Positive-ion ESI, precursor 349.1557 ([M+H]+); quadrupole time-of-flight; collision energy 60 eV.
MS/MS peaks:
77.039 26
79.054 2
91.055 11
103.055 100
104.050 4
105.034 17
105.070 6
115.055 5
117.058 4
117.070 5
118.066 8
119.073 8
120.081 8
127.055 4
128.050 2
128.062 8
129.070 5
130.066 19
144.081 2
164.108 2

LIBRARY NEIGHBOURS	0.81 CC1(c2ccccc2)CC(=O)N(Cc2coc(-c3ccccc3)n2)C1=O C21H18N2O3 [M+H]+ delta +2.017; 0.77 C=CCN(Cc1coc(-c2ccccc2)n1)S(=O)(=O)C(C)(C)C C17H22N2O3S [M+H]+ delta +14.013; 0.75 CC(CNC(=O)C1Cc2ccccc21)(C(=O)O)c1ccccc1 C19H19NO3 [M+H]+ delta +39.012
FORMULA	C21H20N2O3
FRAGMENTS	130.066 C9H8N+, 105.034 C7H5O+, 103.055 C8H7+, 91.055 C7H7+, 77.039 C6H5+
SMILES	O=C(Cc1coc(-c2ccccc2)n1)N1CCOC(c2ccccc2)C1
